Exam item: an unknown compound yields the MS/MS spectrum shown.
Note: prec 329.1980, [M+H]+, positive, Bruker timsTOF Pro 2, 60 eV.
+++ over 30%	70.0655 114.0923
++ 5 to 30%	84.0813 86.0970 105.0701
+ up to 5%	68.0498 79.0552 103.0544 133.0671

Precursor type [M+H]+; M(neutral) = 329.1980 - 1.0073 = 328.1907 Da.
Neutral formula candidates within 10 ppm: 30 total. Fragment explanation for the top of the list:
C15H25FN4O3 -1.1 ppm, 100%
C18H24N4O2 +2.4 ppm, 99%
C16H29N2O3P -2.6 ppm, 99%
C17H29ClN2O2 -3.1 ppm, 99%
C15H28N4O2S -7.8 ppm, 100%
Fragment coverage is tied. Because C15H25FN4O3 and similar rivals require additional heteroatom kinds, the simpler C18H24N4O2 is chosen (+2.4 ppm; RDBE 9).
Major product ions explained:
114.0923 C6H12NO+, loss of C12H13N3O
105.0701 C8H9+, loss of C10H16N4O2
86.0970 C5H12N+, loss of C13H13N3O2
84.0813 C5H10N+, loss of C13H15N3O2
79.0552 C6H7+, loss of C12H18N4O2
70.0655 C4H8N+, loss of C14H17N3O2
68.0498 C4H6N+, loss of C14H19N3O2
Rough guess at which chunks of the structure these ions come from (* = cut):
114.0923 *CCN1CCOCC1
105.0701 *c1cc(C)cc(C)c1
Matched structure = 3,5-dimethyl-N-{1-[2-(morpholin-4-yl)ethyl]-1H-pyrazol-4-yl}benzamide, C18H24N4O2, Cc1cc(C)cc(C(=O)Nc2cnn(CCN3CCOCC3)c2)c1
